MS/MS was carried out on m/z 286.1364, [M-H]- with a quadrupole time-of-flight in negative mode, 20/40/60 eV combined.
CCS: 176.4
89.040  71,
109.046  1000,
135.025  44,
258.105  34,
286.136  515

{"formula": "C16H18FN3O", "smiles": "Cn1nc(C2CCC2)cc1NC(=O)Cc1cccc(F)c1"}
